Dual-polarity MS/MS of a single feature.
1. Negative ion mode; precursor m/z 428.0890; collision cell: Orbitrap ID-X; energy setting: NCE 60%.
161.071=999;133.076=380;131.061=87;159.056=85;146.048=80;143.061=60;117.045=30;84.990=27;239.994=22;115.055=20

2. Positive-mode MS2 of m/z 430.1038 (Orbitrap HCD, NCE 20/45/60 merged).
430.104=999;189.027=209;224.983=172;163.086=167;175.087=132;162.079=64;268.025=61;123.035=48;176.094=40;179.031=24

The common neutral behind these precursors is 429.0963 from 428.0890 as [M-H]-; 429.0965 from 430.1038 as [M+H]+.
Formula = C18H18F3N3O4S
Fragments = from the [M-H]- precursor, 161.071 C9H9N2O-, 159.056 C9H7N2O-, 146.048 C8H6N2O-, 133.076 C8H9N2-, 131.061 C8H7N2-
Smiles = Cc1nn(CCNS(=O)(=O)c2ccc(OC(F)(F)F)cc2)c(C)c1-c1ccco1
